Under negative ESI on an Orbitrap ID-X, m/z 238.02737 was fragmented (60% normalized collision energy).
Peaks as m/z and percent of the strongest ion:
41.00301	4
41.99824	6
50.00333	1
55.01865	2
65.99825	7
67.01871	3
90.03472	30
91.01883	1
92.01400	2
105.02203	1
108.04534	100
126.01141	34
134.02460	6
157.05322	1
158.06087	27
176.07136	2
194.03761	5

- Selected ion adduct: [M-H]-
- Which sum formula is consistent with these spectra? C11H10ClNO3
- Substructures: carboxylic acid, amide, benzene ring, aryl chloride
- Inferred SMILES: O=C(O)c1ccc(NC(=O)C2CC2)cc1Cl
